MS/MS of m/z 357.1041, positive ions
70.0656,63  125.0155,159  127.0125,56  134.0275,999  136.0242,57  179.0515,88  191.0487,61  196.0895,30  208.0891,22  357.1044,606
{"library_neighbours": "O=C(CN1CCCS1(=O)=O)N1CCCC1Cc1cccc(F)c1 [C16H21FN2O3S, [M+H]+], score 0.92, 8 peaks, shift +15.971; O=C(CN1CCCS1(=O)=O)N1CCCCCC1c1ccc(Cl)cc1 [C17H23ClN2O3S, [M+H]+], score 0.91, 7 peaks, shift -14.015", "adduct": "[M+H]+", "neutral_mass": "356.0961", "formula": "C16H21ClN2O3S", "smiles": "O=C(CN1CCCS1(=O)=O)N1CCCC1Cc1ccccc1Cl", "instrument": "Bruker timsTOF Pro 2", "collision_energy": "stepped 20/40/60 eV", "ccs": "173.6"}
